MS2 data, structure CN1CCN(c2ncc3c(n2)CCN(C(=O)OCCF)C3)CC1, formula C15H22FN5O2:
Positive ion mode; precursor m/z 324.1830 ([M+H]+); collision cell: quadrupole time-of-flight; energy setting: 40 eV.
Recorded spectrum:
293.142 [3] "C14H18FN4O2+"
267.126 [64] "C12H16FN4O2+"
229.109 [3]
221.104 [9] "C10H13N4O2+"
203.094 [47]
177.114 [18]
174.103 [6]
160.088 [3]
148.088 [100]
121.077 [3]
Ion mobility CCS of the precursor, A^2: 184.4
